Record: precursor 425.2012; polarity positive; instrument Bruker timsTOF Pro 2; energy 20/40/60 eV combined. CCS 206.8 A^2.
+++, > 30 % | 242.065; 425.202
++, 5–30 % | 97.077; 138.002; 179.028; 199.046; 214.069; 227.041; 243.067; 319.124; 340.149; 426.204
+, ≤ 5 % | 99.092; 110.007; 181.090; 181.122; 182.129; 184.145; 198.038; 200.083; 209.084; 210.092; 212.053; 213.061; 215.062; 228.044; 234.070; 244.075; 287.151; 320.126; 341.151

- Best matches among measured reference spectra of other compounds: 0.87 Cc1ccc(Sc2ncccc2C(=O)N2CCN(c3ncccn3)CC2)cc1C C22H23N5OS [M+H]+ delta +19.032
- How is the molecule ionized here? [M+H]+
- Neutral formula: C23H28N4O2S
- Top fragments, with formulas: 340.149 C19H22N3OS+, 242.065 C14H12NOS+, 214.069 C13H12NS+, 179.028 C8H7N2OS+, 97.077 C5H9N2+
- What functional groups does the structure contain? amide, tertiary amine, benzene ring, pyridine, piperazine
- Compound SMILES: N(C(=O)CN1CCN(C(=O)c2cccnc2Sc2ccc(C)cc2C)CC1)C1CC1
